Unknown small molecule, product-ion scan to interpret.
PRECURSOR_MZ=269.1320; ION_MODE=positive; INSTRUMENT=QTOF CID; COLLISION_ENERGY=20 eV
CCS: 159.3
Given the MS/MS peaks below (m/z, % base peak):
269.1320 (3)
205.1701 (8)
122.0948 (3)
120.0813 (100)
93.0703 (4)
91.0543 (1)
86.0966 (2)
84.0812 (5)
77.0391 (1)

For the [M+H]+ case the neutral comes to 269.1320 - 1.0073 = 268.1247 Da.
For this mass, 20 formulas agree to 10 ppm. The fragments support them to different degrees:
C11H14F2N6 -0.3 ppm, 94%
C13H20N2O2S +0.7 ppm, 100%
C10H21FN2O3S -3.6 ppm, 12%
C13H17FN2O3 +9.0 ppm, 94%
Looks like C13H20N2O2S is the answer: fragments fit, +0.7 ppm, RDBE 5.
Product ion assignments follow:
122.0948 C8H12N+, loss of C5H9NO2S
120.0813 C8H10N+, loss of C5H11NO2S
93.0703 C7H9+, loss of C6H12N2O2S
84.0812 C5H10N+, loss of C8H11NO2S; tetrahydropyridinium (piperidine type)
Which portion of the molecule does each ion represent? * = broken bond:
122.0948 *Nc1ccc(C)c(C)c1
120.0813 *Nc1ccc(C)c(C)c1
84.0812 *N1CCCCC1
The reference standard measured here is N-(3,4-dimethylphenyl)piperidine-1-sulfonamide, C13H20N2O2S, Cc1ccc(NS(=O)(=O)N2CCCCC2)cc1C.
